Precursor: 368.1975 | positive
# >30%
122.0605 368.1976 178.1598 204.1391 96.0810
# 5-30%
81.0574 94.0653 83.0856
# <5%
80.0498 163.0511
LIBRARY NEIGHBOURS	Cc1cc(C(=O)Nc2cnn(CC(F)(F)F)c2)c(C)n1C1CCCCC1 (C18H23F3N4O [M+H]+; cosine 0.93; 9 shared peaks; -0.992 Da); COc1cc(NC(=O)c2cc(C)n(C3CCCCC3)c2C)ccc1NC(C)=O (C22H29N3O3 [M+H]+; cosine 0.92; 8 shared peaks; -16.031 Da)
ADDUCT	[M+H]+
FORMULA	C21H25N3O3
FRAGMENTS	204.1391 C13H18NO+; 178.1598 C12H20N+; 122.0605 C7H8NO+
SMILES	Cc1cc(C(=O)Nc2ccc3c(c2)NC(=O)CO3)c(C)n1C1CCCCC1
INSTRUMENT	Bruker timsTOF Pro 2
COLLISION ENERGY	stepped 20/40/60 eV
CCS	199.3
